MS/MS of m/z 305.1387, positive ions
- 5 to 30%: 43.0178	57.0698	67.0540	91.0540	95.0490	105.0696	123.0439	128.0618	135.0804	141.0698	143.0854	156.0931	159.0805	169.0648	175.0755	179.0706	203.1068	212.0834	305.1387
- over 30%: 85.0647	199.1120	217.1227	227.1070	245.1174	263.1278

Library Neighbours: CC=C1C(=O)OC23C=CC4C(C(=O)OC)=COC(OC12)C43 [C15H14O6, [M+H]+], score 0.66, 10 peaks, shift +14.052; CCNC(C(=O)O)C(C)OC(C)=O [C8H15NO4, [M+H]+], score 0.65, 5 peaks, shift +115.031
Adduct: [M+H]+
Formula: C17H20O5
Np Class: Terpenoids / Sesquiterpenoids / Eremophilane sesquiterpenoids
Groups: ester; ketone; furan; epoxide
Name: 1,10-Epoxydecompositin
Smiles: CC(=O)OC1c2c(C)coc2C(=O)C23OC2CCC(C)C13C
Main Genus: Euryops
Instrument: Orbitrap ID-X
Collision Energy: merged NCE 15/20/60
